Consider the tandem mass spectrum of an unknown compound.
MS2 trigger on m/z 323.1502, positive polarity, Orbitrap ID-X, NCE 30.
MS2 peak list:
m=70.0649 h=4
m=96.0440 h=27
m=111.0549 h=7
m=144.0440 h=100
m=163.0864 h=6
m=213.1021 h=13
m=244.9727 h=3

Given [M+H]+, one obtains M = 323.1502 - 1.0073 = 322.1429 Da.
Got 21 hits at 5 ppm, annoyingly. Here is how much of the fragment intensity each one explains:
C18H18N4O2 -0.2 ppm, 98%
C15H19FN4O3 -3.7 ppm, 98%
C11H15FN10O +4.6 ppm, 98%
Candidate C18H18N4O2 preferred (-0.2 ppm, RDBE 12); candidates such as C15H19FN4O3 achieve the same coverage only with more heteroatom kinds.
Peak-by-peak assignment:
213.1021 C13H13N2O+, loss of C5H6N2O
163.0864 C9H11N2O+, loss of C9H8N2O
144.0440 C9H6NO+, loss of C9H13N3O
111.0549 C5H7N2O+, loss of C13H12N2O
96.0440 C5H6NO+, loss of C13H13N3O
70.0649 C4H8N+, loss of C14H11N3O2; pyrrolinium (proline/pyrrolidine immonium)
Give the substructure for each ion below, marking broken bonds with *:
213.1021 *C1CCN(C(=O)c2cc3ccccc3[nH]2)C1
163.0864 *CCC(C*)Oc1ccc(C)nn1
144.0440 *C(=O)c1cc2ccccc2[nH]1
111.0549 *Oc1ccc(C)nn1
Hence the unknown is C1(Oc2ccc(C)nn2)CCN(C(=O)c2cc3ccccc3[nH]2)C1, corresponding to C18H18N4O2.
WARNING: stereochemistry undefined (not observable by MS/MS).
